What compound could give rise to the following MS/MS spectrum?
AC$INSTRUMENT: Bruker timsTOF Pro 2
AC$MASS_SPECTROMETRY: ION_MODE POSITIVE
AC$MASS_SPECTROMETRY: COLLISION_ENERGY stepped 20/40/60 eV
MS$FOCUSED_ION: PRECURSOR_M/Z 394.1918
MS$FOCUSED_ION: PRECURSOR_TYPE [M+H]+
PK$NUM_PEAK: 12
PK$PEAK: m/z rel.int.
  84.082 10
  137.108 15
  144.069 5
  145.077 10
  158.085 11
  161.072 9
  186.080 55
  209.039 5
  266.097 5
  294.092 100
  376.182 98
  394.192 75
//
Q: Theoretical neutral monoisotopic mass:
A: 393.1835
Q: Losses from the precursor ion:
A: H2O (water) to 376.182
Q: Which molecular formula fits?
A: C18H27N5O3S
Q: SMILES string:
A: CN(C)S(=O)(=O)c1ccc2c(c1)nc(CCC(=O)NCC1CCCN1)n2C
Q: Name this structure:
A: 3-[5-(dimethylsulfamoyl)-1-methyl-1H-1,3-benzodiazol-2-yl]-N-[(pyrrolidin-2-yl)methyl]propanamide
